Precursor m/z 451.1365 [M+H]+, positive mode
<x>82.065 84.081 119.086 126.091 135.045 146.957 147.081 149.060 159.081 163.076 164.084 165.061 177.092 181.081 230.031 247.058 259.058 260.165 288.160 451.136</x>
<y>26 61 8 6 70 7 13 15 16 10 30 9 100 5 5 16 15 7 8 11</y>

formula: C21H26N2O5S2
fragments: 177.092 C11H13O2+; 135.045 C8H7O2+; 84.081 C5H10N+
groups: amide; sulfonamide; benzene ring; piperidine; thiophene
smiles: CC1(C)Cc2cccc(OCC(=O)N3CCC(NS(=O)(=O)c4cccs4)CC3)c2O1
instrument: Bruker timsTOF Pro 2
collision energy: 40 eV
ccs: 205.6
